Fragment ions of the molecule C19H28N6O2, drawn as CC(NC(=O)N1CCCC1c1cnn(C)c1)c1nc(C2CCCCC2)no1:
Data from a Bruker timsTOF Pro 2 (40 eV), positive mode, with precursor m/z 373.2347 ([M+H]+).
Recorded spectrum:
strong (>30%): 70.066 135.092 151.087 178.098
medium (5-30%): 94.066 108.081 125.108 151.124
